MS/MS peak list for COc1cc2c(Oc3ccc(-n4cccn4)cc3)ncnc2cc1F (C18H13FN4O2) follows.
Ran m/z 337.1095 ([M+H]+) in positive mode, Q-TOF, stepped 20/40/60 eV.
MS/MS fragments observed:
data = [(80.0137,3),(89.0390,2),(97.0326,4),(106.0292,4),(113.0400,6),(116.0499,6),(117.0488,3),(125.0274,6),(140.0509,20),(142.0542,3),(143.0605,7,"C9H7N2+"),(152.0508,2),(168.0460,14),(170.0716,8),(178.0320,3,"C9H5FNO2+"),(195.0567,2,"C9H8FN2O2+"),(294.0865,3),(321.0784,3,"C17H10FN4O2+"),(322.0862,9,"C17H11FN4O2+"),(337.1100,100,"C18H14FN4O2+")]
CCS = 184.0
